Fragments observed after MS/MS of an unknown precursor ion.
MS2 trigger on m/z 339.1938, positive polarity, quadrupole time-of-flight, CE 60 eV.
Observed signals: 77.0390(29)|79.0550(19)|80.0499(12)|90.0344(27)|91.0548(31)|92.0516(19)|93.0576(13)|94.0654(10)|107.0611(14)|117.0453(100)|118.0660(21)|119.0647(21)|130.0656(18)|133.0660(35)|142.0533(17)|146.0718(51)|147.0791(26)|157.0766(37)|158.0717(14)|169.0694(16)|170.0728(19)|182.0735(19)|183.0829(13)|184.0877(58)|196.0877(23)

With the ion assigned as [M+H]+, the free molecule has mass 339.1938 - 1.0073 = 338.1865.
34 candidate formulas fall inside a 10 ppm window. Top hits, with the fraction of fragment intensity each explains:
C15H23FN6O2 -0.4 ppm, 82%
C16H27N4O2P -1.9 ppm, 79%
C18H22N6O +3.0 ppm, 90%
C15H26N6OS -7.0 ppm, 79%
Fragment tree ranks C18H22N6O first (+3.0 ppm, RDBE 11).
Taking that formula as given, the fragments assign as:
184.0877 C11H10N3+, loss of C7H13N3O
157.0766 C10H9N2+, loss of C8H14N4O
146.0718 C8H8N3+, loss of C10H15N3O
117.0453 C7H5N2+, loss of C11H18N4O
91.0548 C7H7+, loss of C11H16N6O
Likely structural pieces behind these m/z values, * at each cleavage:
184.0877 *C1CN(c2nc(C#N)ccc2C)CC1*
117.0453 *c1nc(C#N)ccc1C
Structure: COCc1n[nH]c(C2CN(c3nc(C#N)ccc3C)CC2C2CC2)n1 (C18H22N6O).
